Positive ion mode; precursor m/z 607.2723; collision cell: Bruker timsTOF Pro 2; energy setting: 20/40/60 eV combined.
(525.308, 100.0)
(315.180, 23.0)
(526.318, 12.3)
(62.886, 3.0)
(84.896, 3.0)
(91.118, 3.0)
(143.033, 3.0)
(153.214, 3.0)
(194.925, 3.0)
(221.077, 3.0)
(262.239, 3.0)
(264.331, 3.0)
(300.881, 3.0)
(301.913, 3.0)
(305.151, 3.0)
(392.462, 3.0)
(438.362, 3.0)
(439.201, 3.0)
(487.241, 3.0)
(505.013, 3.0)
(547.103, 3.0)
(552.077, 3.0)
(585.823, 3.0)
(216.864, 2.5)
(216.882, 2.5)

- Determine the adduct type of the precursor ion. [2M+Na]+
- MolecularFormula: C15H20N2O4
- Please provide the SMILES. CN(C(=O)NCc1ccc(C(=O)O)cc1)C1CCOCC1
